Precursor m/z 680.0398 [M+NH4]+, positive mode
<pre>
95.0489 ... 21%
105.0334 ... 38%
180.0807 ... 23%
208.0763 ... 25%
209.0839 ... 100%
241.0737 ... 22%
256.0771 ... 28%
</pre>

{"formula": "C25H14BrF11N2O2", "fragments": "256.0771 C15H11FNO2+, 209.0839 C14H11NO+, 180.0807 C13H10N+, 105.0334 C7H5O+", "class": "Benzene and substituted derivatives / Anilides", "groups": "amide, benzene ring, trifluoromethyl, aryl fluoride, aryl bromide", "smiles": "FC(F)(F)C(F)(c1cc(Br)c(NC(=O)c2cccc(N(C)C(=O)c3ccccc3)c2F)c(C(F)(F)F)c1)C(F)(F)F", "name": "broflanilide", "instrument": "Orbitrap ID-X", "collision_energy": "60% (normalized)"}
